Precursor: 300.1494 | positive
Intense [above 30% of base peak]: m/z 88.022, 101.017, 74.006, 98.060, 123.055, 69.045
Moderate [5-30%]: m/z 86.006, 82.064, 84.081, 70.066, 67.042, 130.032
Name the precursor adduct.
[M+H]+
Empirical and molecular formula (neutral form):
C12H21N5O2S
Compound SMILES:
CCc1nsc(N2CCOC(CN(C)CC(N)=O)C2)n1
Instrument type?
Bruker timsTOF Pro 2
Which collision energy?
60 eV
CCS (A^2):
161.7
